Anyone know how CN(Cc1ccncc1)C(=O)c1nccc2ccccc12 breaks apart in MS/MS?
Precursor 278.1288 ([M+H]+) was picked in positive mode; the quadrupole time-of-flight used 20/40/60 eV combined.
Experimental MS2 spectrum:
strong (>30%): 107.0607 [C6H7N2+] 122.0841 [C7H10N2+] 278.1293 [C17H16N3O+]
medium (5-30%): 80.0496 [C5H6N+] 128.0496 [C9H6N+]
weak (<5%): 121.0763 [C7H9N2+] 156.0449 [C10H6NO+] 199.0865 [C12H11N2O+] 235.0871
Collision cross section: 170.5
